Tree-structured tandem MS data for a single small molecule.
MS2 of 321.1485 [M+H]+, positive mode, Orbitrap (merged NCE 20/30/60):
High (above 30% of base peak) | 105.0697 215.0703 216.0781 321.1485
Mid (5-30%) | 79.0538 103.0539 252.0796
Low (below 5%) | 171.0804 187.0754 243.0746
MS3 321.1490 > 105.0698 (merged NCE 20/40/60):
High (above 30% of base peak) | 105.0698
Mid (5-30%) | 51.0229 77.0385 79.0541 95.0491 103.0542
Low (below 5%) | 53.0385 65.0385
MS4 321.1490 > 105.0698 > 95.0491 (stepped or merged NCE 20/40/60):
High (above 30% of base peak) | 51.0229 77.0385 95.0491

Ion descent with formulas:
C21H21O3+ -(C13H12O3)-> C8H9+
{"formula": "C21H20O3", "smiles": "Cc1cccc(COc2cc(C)cc3oc(=O)c4c(c23)CCC4)c1"}
